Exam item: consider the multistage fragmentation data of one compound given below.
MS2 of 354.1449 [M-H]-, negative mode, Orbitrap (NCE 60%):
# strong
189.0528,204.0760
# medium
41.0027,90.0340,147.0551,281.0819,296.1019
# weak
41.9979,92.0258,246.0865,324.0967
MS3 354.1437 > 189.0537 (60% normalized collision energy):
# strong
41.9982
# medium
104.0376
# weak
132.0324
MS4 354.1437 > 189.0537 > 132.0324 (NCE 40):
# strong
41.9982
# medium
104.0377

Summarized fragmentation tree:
C19H20N3O4- -(C10H13O2)-> C9H7N3O2- -(C2H3NO)-> C7H4N2O-
1. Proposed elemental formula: C19H21N3O4
2. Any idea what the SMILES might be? COc1ccc(C2=C(C(C)=O)C(C)Nc3c2c(=O)n(C)c(=O)n3C)cc1
